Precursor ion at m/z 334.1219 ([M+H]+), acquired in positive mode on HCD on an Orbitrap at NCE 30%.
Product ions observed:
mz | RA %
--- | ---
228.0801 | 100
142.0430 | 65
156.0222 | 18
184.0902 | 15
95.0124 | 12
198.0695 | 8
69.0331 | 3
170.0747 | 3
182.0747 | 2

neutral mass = 333.1147
precursor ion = C16H20N3O3S+
fragments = 228.0801 C9H14N3O2S+, 198.0695 C8H12N3OS+, 184.0902 C8H14N3S+, 156.0222 C5H6N3OS+, 142.0430 C5H8N3S+, 95.0124 C5H3O2+, 69.0331 C4H5O+
formula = C16H19N3O3S
rdbe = 9
groups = amide, benzene ring
smiles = CCc1nnc(NC(=O)C2(C)COC(c3ccccc3)OC2)s1
